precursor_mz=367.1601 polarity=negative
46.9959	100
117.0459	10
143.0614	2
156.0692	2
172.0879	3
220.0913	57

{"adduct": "[M-H]-", "candidate_formulas": "C20H24N4OS (+0.8 ppm), C17H22F2N4O3 (+3.7 ppm), C25H21FN2 (-4.1 ppm), C14H27Cl2FN6 (+4.2 ppm), C13H21FN10S (+5.0 ppm); 36 CHNOPSFCl formulas within 5 ppm", "formula": "C20H24N4OS", "fragments": "220.0913 C11H14N3S-; 117.0459 C7H5N2-; 46.9959 CH3S-", "rdbe": "11", "smiles": "CSCCC(NC(=O)NCCc1ccccc1)c1nc2ccccc2[nH]1", "instrument": "Orbitrap ID-X, MSn scans merged into one pseudo-MS2", "collision_energy": "merged NCE 20/30/40/60"}
